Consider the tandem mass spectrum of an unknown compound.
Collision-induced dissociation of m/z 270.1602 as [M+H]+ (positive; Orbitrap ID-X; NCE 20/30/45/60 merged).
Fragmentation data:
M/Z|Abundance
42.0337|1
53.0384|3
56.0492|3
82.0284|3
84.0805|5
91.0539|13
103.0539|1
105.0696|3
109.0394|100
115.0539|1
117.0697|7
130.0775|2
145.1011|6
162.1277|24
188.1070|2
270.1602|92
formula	C16H19N3O
smiles	C1CC(c2ccccc2)CCN1C(=O)c1cn[nH]c1C
